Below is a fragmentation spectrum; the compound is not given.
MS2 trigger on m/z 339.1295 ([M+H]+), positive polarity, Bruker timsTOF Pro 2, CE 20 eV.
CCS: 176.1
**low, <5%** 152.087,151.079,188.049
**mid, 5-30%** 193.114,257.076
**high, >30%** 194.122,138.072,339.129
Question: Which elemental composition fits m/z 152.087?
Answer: C9H11FN+
Question: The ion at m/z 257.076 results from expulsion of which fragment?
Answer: C4H6N2
Question: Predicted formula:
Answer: C15H19FN4O2S
Question: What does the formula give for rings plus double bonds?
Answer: 8
Question: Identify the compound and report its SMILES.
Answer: CC1CN(c2cccc(F)c2)CCN1S(=O)(=O)c1cnn(C)c1
